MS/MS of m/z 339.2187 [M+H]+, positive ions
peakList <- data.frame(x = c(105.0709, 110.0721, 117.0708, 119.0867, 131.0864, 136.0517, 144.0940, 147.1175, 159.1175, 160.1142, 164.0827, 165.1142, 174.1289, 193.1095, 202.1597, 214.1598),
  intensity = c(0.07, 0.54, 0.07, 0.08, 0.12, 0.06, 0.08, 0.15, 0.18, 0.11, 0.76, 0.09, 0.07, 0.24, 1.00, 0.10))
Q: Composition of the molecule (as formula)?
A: C20H26N4O
Q: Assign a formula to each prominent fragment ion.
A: 202.1597 C14H20N+; 193.1095 C9H13N4O+; 164.0827 C8H10N3O+; 160.1142 C11H14N+; 159.1175 C12H15+; 147.1175 C11H15+; 131.0864 C10H11+; 110.0721 C5H8N3+
Q: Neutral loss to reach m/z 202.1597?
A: C6H7N3O
Q: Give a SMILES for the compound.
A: CC(C)c1cccc2c1CCN(C1CCN(c3cnn(C)c3)C1=O)C2
Q: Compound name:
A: 1-(1-methyl-1H-pyrazol-4-yl)-3-[5-(propan-2-yl)-1,2,3,4-tetrahydroisoquinolin-2-yl]pyrrolidin-2-one
Q: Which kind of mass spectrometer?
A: Bruker timsTOF Pro 2
Q: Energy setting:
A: 40 eV
Q: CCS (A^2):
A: 190.5
